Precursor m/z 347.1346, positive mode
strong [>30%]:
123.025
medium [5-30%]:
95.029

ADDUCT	[M+H]+
FORMULA	C17H19FN4OS
RDBE	10
SMILES	c1cc(C(=O)N2CCCN(c3cncc(SC)n3)CC2)ccc1F
INSTRUMENT	Bruker timsTOF Pro 2
COLLISION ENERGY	40 eV
CCS	176.6
